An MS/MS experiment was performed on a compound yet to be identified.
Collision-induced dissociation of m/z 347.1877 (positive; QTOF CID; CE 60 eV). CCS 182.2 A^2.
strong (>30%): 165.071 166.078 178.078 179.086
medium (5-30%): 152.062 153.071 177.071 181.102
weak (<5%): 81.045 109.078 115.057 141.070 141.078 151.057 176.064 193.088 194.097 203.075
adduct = [M+H]+
formula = C21H22N4O
smiles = O=C(NCc1ccccc1-c1ccc(Cn2ccnc2)cc1)N1CCC1
name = N-({4'-[(1H-imidazol-1-yl)methyl]-[1,1'-biphenyl]-2-yl}methyl)azetidine-1-carboxamide
